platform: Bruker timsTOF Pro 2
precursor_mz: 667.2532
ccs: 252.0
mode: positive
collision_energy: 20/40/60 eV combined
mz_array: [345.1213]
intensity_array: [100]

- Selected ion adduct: [2M+Na]+
- Which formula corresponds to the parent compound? C19H18N2O3
